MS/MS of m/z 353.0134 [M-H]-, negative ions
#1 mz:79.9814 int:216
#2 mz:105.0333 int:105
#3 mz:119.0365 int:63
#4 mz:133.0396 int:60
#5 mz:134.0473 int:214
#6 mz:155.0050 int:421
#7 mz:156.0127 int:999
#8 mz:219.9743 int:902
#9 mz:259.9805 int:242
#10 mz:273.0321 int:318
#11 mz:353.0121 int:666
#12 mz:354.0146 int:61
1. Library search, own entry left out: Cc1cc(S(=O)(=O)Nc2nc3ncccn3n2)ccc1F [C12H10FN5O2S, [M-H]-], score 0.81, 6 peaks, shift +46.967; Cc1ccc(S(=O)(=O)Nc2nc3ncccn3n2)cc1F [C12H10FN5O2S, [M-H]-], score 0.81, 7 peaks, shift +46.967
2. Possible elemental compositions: C11H10N6O4S2 (+0.5 ppm), C21H7ClN2O2 (+3.0 ppm), C19H11FO2S2 (+6.3 ppm); 157 CHNOPSFCl formulas within 10 ppm
3. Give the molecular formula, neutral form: C11H10N6O4S2
4. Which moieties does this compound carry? sulfonamide, benzene ring, pyrimidine
5. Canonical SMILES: O=S(=O)(Nc1nc2ncccn2n1)c1cccc(S(N)(=O)=O)c1
6. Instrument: Bruker timsTOF Pro 2
7. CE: 40 eV
8. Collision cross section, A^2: 171.5
